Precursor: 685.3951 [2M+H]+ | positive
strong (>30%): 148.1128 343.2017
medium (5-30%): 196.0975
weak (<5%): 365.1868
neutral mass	342.1943
formula	C20H26N2O3
smiles	Cc1cc(C)c(N2CC(C(=O)N3CC4(CCOC4)C3)CC2=O)c(C)c1
instrument	Bruker timsTOF Pro 2
collision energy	20/40/60 eV combined
ccs	274.9
